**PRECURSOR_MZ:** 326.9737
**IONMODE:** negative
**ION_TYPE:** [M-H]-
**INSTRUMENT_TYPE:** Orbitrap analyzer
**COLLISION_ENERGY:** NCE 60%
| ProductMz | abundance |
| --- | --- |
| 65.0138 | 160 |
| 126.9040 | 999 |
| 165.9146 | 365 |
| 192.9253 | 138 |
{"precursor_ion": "C10H8IN4O-", "formula": "C10H9IN4O", "groups": "amide, pyridine, pyrazole", "smiles": "O=C(NCc1ccccn1)c1[nH]ncc1I"}
